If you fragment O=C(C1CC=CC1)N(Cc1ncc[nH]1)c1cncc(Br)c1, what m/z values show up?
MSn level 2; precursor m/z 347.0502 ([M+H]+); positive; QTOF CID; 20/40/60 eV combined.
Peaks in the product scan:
strong (>30%): 172.972 [C5H6BrN2+] 253.009 [C9H10BrN4+]
medium (5-30%): 81.046 [C4H5N2+] 94.053 184.972 [C6H6BrN2+] 347.051 [C15H16BrN4O+]
weak (<5%): 67.055 [C5H7+] 69.045 [C3H5N2+] 235.983 [C9H7BrN3+] 267.014 [C11H12BrN2O+]
